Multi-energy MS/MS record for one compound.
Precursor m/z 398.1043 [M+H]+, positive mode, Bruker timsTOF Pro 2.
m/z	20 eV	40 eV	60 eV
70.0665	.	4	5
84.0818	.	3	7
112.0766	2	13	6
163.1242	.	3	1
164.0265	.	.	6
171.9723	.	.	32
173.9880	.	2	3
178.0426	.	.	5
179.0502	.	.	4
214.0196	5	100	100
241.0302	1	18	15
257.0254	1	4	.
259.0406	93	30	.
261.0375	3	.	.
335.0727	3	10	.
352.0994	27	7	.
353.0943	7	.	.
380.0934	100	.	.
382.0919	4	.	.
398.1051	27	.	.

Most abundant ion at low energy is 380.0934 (C18H20Cl2N3O2+); at high energy it is 214.0196 (C10H10Cl2N+).
Q: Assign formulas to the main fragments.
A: 380.0934 C18H20Cl2N3O2+; 352.0994 C17H20Cl2N3O+; 259.0406 C11H13Cl2N2O+; 241.0302 C11H11Cl2N2+; 214.0196 C10H10Cl2N+; 171.9723 C7H4Cl2N+; 112.0766 C6H10NO+
Q: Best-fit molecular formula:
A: C18H21Cl2N3O3
Q: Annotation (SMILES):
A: O=C1CCCCC(C(=O)NC2CCCN(c3ccc(Cl)cc3Cl)C2=O)N1
Q: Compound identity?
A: N-[1-(2,4-dichlorophenyl)-2-oxopiperidin-3-yl]-7-oxoazepane-2-carboxamide
